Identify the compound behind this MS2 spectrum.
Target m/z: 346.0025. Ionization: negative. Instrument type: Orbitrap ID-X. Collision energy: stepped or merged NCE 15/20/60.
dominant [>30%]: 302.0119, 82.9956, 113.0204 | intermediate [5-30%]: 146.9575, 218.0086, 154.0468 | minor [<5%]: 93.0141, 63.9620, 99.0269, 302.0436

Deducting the [M-H]- adduct from the precursor gives 346.0025 + 1.0073 = 347.0098 Da.
Searched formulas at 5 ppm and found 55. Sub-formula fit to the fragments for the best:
C13H11F2NO4S2 +0.1 ppm, 99%
C8H12ClF2N5O2S2 +2.5 ppm, 99%
C10H9F4NO6S +3.2 ppm, 99%
The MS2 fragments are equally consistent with C13H11F2NO4S2 and with C10H9F4NO6S; C13H11F2NO4S2 is the formula (+0.1 ppm, RDBE 8).
Here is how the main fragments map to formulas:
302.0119 C12H10F2NO2S2-, loss of carbon dioxide (CO2)
154.0468 C8H6F2N-, loss of C5H4O4S2
146.9575 C4H3O2S2-, loss of C9H7F2NO2
113.0204 C6H3F2-, loss of C7H7NO4S2
82.9956 C4H3S-, loss of C9H7F2NO4S
Annotated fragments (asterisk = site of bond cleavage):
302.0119 *c1sccc1S(=O)(=O)NC(C)c1ccc(F)c(F)c1
154.0468 *NC(C)c1ccc(F)c(F)c1
146.9575 *c1sccc1S(*)(=O)=O
113.0204 *c1ccc(F)c(F)c1
Formula C13H11F2NO4S2 - structure CC(NS(=O)(=O)c1ccsc1C(=O)O)c1ccc(F)c(F)c1.
